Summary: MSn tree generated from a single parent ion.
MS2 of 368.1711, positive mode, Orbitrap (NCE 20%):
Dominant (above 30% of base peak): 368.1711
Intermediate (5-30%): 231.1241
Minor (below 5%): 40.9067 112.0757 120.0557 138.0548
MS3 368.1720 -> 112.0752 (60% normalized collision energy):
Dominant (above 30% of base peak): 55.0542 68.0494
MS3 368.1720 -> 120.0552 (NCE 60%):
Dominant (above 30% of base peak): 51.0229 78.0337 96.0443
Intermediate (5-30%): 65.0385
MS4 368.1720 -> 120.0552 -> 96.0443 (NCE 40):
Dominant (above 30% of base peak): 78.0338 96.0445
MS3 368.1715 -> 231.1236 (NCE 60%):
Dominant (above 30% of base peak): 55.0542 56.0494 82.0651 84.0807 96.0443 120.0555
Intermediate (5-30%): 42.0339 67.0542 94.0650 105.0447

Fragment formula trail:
C19H22N5O3+ -(C13H12N4O2)-> C6H10NO+
C19H22N5O3+ -(C13H16N2O3)-> C6H6N3+
C19H22N5O3+ -(C7H7NO2)-> C12H15N4O+
Adduct	[M+H]+
Formula	C19H21N5O3
Smiles	Cc1noc(C)c1CC(=O)N1CCC(c2nc(-c3ccccn3)no2)CC1
